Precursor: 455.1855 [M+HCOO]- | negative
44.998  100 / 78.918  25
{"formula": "C21H23FN6O2", "smiles": "Cn1cc(-c2cnc(OC3CCN(C(=O)NCc4ccc(F)cc4)CC3)nc2)cn1", "instrument": "Orbitrap ID-X", "collision_energy": "NCE 60"}
